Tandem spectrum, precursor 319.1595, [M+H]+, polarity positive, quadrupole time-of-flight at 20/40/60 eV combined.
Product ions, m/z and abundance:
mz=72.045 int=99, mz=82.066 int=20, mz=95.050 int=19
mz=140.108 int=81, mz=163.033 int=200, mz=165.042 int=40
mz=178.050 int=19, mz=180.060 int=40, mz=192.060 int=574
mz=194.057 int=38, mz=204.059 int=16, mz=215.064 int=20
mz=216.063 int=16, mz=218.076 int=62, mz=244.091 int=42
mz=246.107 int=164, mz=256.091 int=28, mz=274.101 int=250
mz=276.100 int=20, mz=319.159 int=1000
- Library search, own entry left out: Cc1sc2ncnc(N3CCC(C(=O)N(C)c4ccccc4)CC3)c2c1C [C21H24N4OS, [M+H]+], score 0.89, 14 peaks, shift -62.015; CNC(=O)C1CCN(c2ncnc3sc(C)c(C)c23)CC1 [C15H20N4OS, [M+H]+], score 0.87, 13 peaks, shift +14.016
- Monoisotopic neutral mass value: 318.1514
- Formula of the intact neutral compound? C16H22N4OS
- What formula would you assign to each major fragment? 274.101 C14H16N3OS+; 246.107 C13H16N3S+; 244.091 C13H14N3S+; 218.076 C11H12N3S+; 192.060 C9H10N3S+; 163.033 C8H7N2S+; 140.108 C8H14NO+; 72.045 C3H6NO+
- RDBE: 8
- Identify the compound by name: 1-{5,6-dimethylthieno[2,3-d]pyrimidin-4-yl}-N,N-dimethylpiperidine-4-carboxamide
- Canonical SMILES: Cc1sc2ncnc(N3CCC(C(=O)N(C)C)CC3)c2c1C
